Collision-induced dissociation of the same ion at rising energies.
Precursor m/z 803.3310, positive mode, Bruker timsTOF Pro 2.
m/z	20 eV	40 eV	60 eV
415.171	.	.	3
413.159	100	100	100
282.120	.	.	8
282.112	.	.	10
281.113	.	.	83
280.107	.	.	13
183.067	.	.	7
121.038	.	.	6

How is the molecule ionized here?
[2M+Na]+
Deduce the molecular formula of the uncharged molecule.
C22H22N4O3
Molecular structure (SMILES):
c1(C#N)cccc(OCCCN2CCNC(=O)C2Cc2nc3ccccc3o2)c1
